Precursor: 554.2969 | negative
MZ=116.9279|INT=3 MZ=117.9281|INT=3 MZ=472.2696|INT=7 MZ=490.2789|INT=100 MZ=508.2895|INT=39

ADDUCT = [M+HCOO]-
FORMULA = C27H43NO8
SMILES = CC1CCC2N(C1)CC1C(C(O)C(O)C3(O)C1CC14OC5(O)C(O)CCC1(C)C5CC(O)C34)C2(C)O
NAME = Germine
MAIN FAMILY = Melanthiaceae
INSTRUMENT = Orbitrap ID-X
COLLISION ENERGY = NCE 20
